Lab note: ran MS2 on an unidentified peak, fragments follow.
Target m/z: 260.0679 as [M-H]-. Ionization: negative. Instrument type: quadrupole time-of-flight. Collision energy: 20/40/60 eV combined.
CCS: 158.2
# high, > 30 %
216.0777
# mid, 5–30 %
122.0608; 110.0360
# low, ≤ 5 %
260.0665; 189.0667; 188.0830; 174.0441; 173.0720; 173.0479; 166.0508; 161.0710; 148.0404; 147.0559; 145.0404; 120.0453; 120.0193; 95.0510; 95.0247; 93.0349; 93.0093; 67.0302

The [M-H]- assignment implies a neutral mass of 260.0679 + 1.0073 = 261.0752 Da.
Of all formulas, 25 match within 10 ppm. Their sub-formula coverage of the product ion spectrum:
C12H11N3O4 +0.8 ppm, 96%
C9H15ClF3NO2 +3.2 ppm, 70%
C7H12ClN7O2 +4.1 ppm, 27%
Under C12H11N3O4, m/z 67.0302 reads as C3H3N2-; under C9H15ClF3NO2 it has no valid formula.
The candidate C12H11N3O4 wins on explained fragment intensity; error +0.8 ppm, RDBE 9.
Fragment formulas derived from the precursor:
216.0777 C11H10N3O2-, loss of carbon dioxide (CO2)
189.0667 C10H9N2O2-, loss of C2HNO2
148.0404 C8H6NO2-, loss of C4H4N2O2
122.0608 C7H8NO-, loss of C5H2N2O3
120.0453 C7H6NO-, loss of C5H4N2O3
110.0360 C4H4N3O-, loss of C8H6O3
67.0302 C3H3N2-, loss of C9H7NO4
Bond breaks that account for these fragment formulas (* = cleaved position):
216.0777 *C1c2ccoc2CCN1C(=O)c1cn[nH]c1
122.0608 *C1c2ccoc2CCN1*
120.0453 *C1c2ccoc2CCN1*
110.0360 *N(*)C(=O)c1cn[nH]c1
These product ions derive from O=C(O)C1c2ccoc2CCN1C(=O)c1cn[nH]c1, molecular formula C12H11N3O4.
